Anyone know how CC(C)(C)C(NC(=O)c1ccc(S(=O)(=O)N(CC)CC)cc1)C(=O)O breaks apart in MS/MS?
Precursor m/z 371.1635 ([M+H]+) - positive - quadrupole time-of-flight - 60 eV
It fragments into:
(63.9855, 18),(77.0388, 100) (C6H5+),(92.0171, 43) (C2H6NOS+),(104.0264, 19) (C7H4O+),(105.0342, 95) (C7H5O+),(120.0484, 28) (C4H10NOS+),(133.0894, 33),(176.1076, 71) (C11H14NO+)
